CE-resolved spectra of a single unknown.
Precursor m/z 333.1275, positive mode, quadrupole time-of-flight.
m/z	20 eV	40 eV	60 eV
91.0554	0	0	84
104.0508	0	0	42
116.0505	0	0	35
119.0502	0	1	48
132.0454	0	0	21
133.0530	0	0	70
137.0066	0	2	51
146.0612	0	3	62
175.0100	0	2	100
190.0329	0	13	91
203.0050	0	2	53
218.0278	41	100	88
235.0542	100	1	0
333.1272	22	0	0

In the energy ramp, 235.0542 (C11H11N2O2S+) starts as the base peak and 175.0100 (C9H5NOS+) ends as it.
Question: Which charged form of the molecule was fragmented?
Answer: [M+H]+
Question: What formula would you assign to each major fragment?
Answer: 235.0542 C11H11N2O2S+, 218.0278 C11H8NO2S+, 203.0050 C10H5NO2S+, 190.0329 C10H8NOS+, 175.0100 C9H5NOS+, 104.0508 C7H6N+, 91.0554 C7H7+
Question: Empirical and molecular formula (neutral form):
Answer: C17H20N2O3S
Question: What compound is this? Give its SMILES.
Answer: COc1ccccc1-c1nc(C(=O)NC2(CO)CCCC2)cs1
